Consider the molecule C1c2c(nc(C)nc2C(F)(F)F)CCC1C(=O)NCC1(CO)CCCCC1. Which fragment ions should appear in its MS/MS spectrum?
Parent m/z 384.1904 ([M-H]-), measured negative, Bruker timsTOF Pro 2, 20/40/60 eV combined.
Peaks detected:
111.082 = 8% C7H11O-, 155.062 = 5% C10H7N2-
175.068 = 25% C10H8FN2-, 195.074 = 100% C10H9F2N2-
344.179 = 28% C19H23FN3O2-, 364.185 = 20% C19H24F2N3O2-
384.191 = 28% C19H25F3N3O2-
CCS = 189.6
